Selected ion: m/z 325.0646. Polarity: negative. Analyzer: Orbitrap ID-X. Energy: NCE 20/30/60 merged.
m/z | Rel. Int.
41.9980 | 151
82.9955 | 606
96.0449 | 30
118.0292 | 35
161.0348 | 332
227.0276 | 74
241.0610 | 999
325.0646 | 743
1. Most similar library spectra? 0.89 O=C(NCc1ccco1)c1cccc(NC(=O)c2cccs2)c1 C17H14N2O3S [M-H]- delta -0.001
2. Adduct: [M-H]-
3. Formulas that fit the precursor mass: C12H15ClN6OS (+0.7 ppm), C17H14N2O3S (-2.0 ppm), C9H13ClF2N6O3 (+4.0 ppm); 47 CHNOPSFCl formulas within 5 ppm
4. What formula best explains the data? C17H14N2O3S
5. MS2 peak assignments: 241.0610 C13H9N2O3-; 227.0276 C12H7N2OS-; 161.0348 C8H5N2O2-; 118.0292 C7H4NO-; 96.0449 C5H6NO-; 82.9955 C4H3S-; 41.9980 CNO-
6. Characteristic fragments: 41.9980 = cyanate
7. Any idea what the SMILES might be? O=C(Nc1ccccc1C(=O)NCc1ccco1)c1cccs1
8. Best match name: N-(2-{[(2-furylmethyl)amino]carbonyl}phenyl)-2-thiophenecarboxamide
